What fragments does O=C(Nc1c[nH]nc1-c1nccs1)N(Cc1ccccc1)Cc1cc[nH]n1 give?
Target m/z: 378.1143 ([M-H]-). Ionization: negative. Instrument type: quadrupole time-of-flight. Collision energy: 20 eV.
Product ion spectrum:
81.047:3[C4H5N2-] 165.024:29[C6H5N4S-] 186.104:85[C11H12N3-] 191.003:100[C7H3N4OS-] 298.077:42[C14H12N5OS-] 378.115:36[C18H16N7OS-]
CCS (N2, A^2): 188.8
